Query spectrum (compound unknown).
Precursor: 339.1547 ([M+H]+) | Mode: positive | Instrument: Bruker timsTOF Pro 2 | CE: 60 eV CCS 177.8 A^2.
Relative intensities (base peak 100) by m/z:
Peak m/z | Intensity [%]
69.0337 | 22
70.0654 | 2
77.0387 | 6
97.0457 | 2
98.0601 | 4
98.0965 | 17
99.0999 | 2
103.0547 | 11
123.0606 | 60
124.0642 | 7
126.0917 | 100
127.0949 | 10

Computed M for [M+H]+: 339.1547 - 1.0073 = 338.1474
Accurate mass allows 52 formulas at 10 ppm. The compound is C17H23FN2O2S (+2.9 ppm, 7 rings plus double bonds).
Identify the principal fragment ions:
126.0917 C7H12NO+, loss of C10H12FNOS
123.0606 C8H8F+, loss of C9H16N2O2S
103.0547 C8H7+, loss of C9H17FN2O2S
98.0965 C6H12N+, loss of C11H12FNO2S
98.0601 C5H8NO+, loss of C12H16FNOS
77.0387 C6H5+, loss of C11H19FN2O2S; phenyl
69.0337 C4H5O+, loss of C13H19FN2OS
The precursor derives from N-({4-fluoro-2-[(methylsulfanyl)methyl]phenyl}methyl)-2-(2-oxopyrrolidin-1-yl)butanamide (C17H23FN2O2S), SMILES O=C1CCCN1C(CC)C(=O)NCc1ccc(F)cc1CSC.
